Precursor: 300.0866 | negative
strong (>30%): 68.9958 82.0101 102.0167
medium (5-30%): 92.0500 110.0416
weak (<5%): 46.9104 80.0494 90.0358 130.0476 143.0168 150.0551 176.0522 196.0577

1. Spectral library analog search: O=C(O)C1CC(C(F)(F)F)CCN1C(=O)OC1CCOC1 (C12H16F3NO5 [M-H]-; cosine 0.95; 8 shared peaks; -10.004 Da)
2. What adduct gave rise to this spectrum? [M-H]-
3. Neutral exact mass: 301.0937
4. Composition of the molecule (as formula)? C11H15F4NO4
5. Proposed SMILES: C1C(C(=O)O)N(C(=O)OCCCF)CCC1C(F)(F)F
6. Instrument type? Bruker timsTOF Pro 2
7. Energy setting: 60 eV
8. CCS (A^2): 158.5
